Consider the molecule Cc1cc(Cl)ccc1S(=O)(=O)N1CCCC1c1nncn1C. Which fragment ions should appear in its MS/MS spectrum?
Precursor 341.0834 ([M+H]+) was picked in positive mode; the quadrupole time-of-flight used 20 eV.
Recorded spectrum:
258.0356 100
341.0838 81
188.9779 9
84.0564 6
272.0261 3
125.0159 2
